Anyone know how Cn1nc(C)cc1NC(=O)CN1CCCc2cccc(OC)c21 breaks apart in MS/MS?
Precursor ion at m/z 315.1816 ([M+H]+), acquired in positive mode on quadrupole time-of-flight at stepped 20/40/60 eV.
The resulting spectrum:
m/z|intensité|attribution
132.0451|35|C8H6NO+
133.0520|35|C6H5N4+
144.0813|32|C10H10N+
148.0760|65|C9H10NO+
160.0761|346|C10H10NO+
161.0836|340|C8H9N4+
176.1076|999|C11H14NO+
315.1821|276|C17H23N4O2+
CCS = 177.0
